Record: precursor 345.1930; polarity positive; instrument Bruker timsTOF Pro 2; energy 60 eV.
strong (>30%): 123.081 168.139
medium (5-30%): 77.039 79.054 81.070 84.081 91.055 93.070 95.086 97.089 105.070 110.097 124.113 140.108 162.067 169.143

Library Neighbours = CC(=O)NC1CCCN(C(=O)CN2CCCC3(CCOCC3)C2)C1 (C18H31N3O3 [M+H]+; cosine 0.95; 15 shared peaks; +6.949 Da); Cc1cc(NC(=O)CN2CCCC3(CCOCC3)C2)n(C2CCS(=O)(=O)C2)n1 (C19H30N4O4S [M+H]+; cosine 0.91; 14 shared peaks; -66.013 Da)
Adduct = [M+H]+
Candidate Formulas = C18H24N4O3 (+2.6 ppm), C9H29N8O2PS (-4.2 ppm), C13H30FN2O5P (-5.6 ppm), C23H24N2O (-9.1 ppm); 42 CHNOPSFCl formulas within 10 ppm
Formula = C18H24N4O3
Fragments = 168.139 C10H18NO+, 124.113 C8H14N+, 123.081 C8H11O+, 95.086 C7H11+, 93.070 C7H9+, 81.070 C6H9+, 79.054 C6H7+, 77.039 C6H5+
Diagnostic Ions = 84.081 = tetrahydropyridinium (piperidine type); 77.039 = phenyl
Smiles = O=C(CN1CCCC2(CCOCC2)C1)Nc1ccc2[nH]c(=O)[nH]c2c1
